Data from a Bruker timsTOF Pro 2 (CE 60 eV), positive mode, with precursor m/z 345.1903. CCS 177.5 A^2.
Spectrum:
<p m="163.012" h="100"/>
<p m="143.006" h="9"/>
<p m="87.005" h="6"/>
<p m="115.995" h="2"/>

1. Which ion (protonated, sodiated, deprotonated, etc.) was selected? [M+H]+
2. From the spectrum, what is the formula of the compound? C16H23F3N4O
3. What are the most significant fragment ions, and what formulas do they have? 163.012 C5H2F3N2O+; 143.006 C5HF2N2O+
4. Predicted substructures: amide; tertiary amine; pyrrolidine; pyrazole; trifluoromethyl
5. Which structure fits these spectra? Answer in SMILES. CC(C)n1ncc(C(=O)N2CCCN3CCCC3C2)c1C(F)(F)F
